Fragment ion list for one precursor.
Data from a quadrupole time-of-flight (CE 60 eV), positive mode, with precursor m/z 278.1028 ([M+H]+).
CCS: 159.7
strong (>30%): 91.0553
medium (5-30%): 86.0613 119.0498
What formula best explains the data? C14H15NO5
Can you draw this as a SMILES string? O=C(O)C1COCCN1C(=O)C1Cc2ccccc2O1
